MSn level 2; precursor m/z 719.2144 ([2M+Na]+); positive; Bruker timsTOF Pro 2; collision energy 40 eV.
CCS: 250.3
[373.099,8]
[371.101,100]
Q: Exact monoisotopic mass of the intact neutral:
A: 348.1119
Q: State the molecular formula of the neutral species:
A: C15H19F3N2O2S
